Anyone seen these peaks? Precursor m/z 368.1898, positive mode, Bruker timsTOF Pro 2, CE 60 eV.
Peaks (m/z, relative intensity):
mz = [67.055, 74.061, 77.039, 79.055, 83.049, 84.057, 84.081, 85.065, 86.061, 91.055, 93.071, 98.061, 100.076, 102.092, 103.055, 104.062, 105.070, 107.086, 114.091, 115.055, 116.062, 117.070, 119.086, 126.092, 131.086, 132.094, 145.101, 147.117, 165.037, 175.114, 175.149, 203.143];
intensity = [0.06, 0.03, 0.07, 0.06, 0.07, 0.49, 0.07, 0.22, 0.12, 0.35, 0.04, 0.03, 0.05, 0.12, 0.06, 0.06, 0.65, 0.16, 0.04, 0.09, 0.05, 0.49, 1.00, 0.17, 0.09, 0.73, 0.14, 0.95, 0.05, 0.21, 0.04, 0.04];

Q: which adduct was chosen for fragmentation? [M+H]+. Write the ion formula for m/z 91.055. C7H7+. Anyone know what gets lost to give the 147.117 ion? C8H15NO4S. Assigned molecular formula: C19H29NO4S. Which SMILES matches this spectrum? Cc1ccc(C(C)(C)C)cc1S(=O)(=O)C(C)C(=O)NCC1CCCO1.
